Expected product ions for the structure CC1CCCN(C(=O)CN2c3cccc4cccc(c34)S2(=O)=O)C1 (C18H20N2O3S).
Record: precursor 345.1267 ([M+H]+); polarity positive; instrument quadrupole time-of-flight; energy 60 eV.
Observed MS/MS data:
**major [>30%]** 127.0552
**moderate [5-30%]** 154.0660, 173.0299
**minor [<5%]** 77.0389, 84.0812, 115.0551, 170.0605, 172.0221, 218.0275
CCS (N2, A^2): 177.9
